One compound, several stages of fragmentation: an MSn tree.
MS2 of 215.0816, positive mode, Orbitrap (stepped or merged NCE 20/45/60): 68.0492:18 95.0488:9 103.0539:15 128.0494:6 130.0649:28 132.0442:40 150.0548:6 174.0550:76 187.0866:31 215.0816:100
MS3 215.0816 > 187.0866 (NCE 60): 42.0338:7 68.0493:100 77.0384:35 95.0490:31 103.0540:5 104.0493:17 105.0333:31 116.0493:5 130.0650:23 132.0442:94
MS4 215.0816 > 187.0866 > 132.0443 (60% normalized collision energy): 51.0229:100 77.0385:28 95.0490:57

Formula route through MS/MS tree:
C12H11N2O2+ -(CO)-> C11H11N2O+ -(C3H5N)-> C8H6NO+
{"adduct": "[M+H-H2O]+", "formula": "C12H12N2O3", "name": "3-(3-methyl-4-oxo-3,4-dihydroquinazolin-2-yl)propanoic acid", "smiles": "Cn1c(CCC(=O)O)nc2ccccc2c1=O"}
